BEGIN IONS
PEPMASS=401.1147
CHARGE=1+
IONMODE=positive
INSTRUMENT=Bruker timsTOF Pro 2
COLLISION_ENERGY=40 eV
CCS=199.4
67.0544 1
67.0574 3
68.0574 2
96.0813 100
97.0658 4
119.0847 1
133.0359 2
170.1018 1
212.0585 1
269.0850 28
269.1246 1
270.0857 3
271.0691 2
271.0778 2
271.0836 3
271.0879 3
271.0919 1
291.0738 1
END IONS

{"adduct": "[M+Na]+", "fragments": "269.0850 C13H15ClFN2O+, 96.0813 C6H10N+", "formula": "C18H20ClFN4O2", "smiles": "O=C(CNC1(c2noc(C3CC3)n2)CCCC1)Nc1ccc(F)cc1Cl"}
